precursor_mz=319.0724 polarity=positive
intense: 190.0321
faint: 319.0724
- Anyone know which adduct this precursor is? [M+H]+
- Monoisotopic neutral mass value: 318.0650
- Which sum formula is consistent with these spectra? C13H13F3N2O2S
- Functional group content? amide, alcohol, thiophene, trifluoromethyl
- Which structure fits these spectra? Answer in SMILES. Cc1ccc(-c2c[nH]cc2C(=O)NCC(O)C(F)(F)F)s1
- Instrument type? Orbitrap ID-X
- Collision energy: 20% (normalized)
